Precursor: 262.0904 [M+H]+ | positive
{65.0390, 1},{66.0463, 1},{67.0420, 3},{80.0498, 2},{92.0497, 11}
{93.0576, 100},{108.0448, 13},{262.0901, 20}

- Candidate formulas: C11H16FNO3S (-1.4 ppm), C12H9F2N5 (+2.0 ppm), C14H15NO2S (+3.0 ppm), C11H13F2NO4 (+7.1 ppm), C8H18Cl2FN3O (+7.8 ppm); 21 CHNOPSFCl formulas within 10 ppm
- State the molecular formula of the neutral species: C14H15NO2S
- Groups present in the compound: sulfone, benzene ring, pyridine
- Canonical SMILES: Cc1ccc(S(=O)(=O)Cc2ccncc2)cc1C
- What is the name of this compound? 4-[(3,4-dimethylbenzenesulfonyl)methyl]pyridine
- Instrument: Bruker timsTOF Pro 2
- Collision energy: 20/40/60 eV combined
- Collision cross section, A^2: 166.0
